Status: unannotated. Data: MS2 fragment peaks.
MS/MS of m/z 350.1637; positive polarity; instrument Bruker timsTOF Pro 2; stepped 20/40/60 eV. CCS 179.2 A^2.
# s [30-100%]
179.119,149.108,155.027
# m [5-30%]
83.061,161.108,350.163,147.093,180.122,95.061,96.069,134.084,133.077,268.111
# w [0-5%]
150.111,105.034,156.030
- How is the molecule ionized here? [M+H]+
- What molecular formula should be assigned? C18H24ClN3O2
- Which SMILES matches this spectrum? COc1ccc(CNC(c2nccn2C)C2CCOCC2)cc1Cl
